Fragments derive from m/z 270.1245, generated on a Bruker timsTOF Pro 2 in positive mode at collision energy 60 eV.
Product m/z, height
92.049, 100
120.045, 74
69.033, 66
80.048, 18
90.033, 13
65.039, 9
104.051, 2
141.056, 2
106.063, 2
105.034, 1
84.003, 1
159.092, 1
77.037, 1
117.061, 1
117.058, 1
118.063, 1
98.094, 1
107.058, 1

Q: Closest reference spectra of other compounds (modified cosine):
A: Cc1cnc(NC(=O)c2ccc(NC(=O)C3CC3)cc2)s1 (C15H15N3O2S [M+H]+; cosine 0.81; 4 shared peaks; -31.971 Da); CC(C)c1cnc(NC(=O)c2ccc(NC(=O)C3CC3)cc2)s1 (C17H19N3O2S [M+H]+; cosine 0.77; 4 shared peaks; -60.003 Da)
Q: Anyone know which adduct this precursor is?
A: [M+H]+
Q: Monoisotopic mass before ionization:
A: 269.1164
Q: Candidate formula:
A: C15H15N3O2
Q: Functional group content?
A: amide; benzene ring
Q: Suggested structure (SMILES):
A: c1cccc(-c2nc(C3CC3)no2)c1NC(=O)C1CC1
